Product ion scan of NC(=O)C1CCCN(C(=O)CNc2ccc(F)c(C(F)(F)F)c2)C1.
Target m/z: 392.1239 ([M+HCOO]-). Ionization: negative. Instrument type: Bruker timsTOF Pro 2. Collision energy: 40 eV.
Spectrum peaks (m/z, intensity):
m/z 235.0498, 100 C9H7F4N2O- | 218.0232, 6 C9H4F4NO- | 217.0391, 25 C9H5F4N2- | 127.0876, 3 C6H11N2O- | 98.0610, 10 C5H8NO-.
